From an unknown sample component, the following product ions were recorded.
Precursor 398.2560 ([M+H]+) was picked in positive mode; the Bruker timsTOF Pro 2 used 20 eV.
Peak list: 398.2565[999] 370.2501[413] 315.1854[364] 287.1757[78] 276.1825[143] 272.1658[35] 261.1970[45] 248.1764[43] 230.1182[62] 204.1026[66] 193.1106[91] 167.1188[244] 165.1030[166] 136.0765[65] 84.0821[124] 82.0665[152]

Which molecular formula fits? C22H31N5O2. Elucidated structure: Cc1ccc(C)c(OC2CCN(C(=O)c3nnn(C4CCNCC4)c3C)CC2)c1.
